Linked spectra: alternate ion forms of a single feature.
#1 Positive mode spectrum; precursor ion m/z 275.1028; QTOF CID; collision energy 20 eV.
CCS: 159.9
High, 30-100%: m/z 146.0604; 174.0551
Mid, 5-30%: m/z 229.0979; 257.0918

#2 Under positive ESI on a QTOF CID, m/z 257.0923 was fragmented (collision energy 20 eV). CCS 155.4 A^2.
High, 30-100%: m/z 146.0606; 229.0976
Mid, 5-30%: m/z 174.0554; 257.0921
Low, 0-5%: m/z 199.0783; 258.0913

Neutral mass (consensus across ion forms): 274.0955 from 275.1028 as [M+H]+, 274.0956 from 257.0923 as [M+H-H2O]+
1. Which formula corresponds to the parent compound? C14H14N2O4
2. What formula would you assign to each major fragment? from the [M+H]+ precursor, 257.0918 C14H13N2O3+; 229.0979 C13H13N2O2+; 174.0551 C10H8NO2+; 146.0604 C9H8NO+
3. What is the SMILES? O=C(CN1Cc2ccccc2C1=O)NC1(C(=O)O)CC1
